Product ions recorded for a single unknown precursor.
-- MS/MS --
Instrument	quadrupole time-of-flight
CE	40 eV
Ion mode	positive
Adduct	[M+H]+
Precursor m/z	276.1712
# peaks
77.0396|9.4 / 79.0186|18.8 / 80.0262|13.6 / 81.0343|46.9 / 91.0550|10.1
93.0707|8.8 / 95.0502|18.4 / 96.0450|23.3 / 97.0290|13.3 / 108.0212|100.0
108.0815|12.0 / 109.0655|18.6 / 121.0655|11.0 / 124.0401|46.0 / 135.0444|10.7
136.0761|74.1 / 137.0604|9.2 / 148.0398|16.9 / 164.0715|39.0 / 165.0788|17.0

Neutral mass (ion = [M+H]+): 276.1712 - 1.0073 = 275.1639 Da.
Of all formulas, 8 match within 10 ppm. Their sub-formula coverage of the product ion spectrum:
C15H21N3O2 +2.0 ppm, 98%
C12H22FN3O3 -2.2 ppm, 51%
C13H26NO3P -4.0 ppm, 51%
C10H22ClN7 +5.1 ppm, 35%
C8H18FN9O +7.6 ppm, 51%
Fragment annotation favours C15H21N3O2, with a +2.0 ppm error and RDBE of 7.
Reading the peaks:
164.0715 C9H10NO2+, loss of C6H12N2
136.0761 C8H10NO+, loss of C7H12N2O
124.0401 C6H6NO2+, loss of C9H16N2
96.0450 C5H6NO+, loss of C10H16N2O
81.0343 C5H5O+, loss of C10H17N3O
The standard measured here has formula C15H21N3O2 and structure CCC(CC#N)NC(=O)c1ccc(CN2CCCC2)o1.
